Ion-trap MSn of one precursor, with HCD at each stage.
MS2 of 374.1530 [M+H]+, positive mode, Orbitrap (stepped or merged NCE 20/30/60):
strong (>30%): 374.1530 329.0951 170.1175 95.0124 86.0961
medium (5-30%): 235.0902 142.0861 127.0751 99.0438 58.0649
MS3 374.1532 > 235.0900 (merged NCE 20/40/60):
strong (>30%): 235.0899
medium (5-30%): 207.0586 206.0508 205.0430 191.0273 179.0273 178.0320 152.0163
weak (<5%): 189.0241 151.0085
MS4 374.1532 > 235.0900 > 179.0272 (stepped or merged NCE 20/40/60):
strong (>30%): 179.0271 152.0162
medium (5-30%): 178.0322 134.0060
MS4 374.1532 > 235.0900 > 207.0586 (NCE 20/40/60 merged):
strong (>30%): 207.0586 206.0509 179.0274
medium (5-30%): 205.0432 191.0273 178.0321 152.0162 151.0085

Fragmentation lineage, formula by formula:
C19H24N3O3S+ -(C7H9NO2)-> C12H15N2OS+ -(C4H8)-> C8H7N2OS+
C19H24N3O3S+ -(C7H9NO2)-> C12H15N2OS+ -(C2H4)-> C10H11N2OS+
{"formula": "C19H23N3O3S", "smiles": "CCOc1cccc2sc(N(CCCN(C)C)C(=O)c3ccco3)nc12"}
